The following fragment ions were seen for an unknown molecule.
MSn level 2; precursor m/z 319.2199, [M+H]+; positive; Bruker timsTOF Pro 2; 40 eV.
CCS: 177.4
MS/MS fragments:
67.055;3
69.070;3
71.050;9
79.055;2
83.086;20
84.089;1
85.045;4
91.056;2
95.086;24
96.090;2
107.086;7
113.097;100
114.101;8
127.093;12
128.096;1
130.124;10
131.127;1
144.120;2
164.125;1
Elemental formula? C16H28F2N2O2. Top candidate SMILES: CC1COCCC1CNC(=O)NC(C)C1CCC(F)(F)CC1.
